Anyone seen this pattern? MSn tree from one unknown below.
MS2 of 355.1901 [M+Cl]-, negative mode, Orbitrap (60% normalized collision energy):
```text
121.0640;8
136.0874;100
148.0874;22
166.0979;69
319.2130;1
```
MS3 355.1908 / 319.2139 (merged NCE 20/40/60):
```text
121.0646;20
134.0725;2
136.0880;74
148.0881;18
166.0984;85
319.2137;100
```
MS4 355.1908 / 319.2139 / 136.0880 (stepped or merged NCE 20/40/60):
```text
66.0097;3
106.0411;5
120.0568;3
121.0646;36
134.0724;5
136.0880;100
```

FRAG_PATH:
C17H28ClN4O2-, minus ClH gives C17H27N4O2-, minus C10H17NO2 gives C7H10N3-
{"formula": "C17H28N4O2", "smiles": "C1CCC(CCCNC(=O)Cc2nc(C3CCOCC3)n[nH]2)C1"}
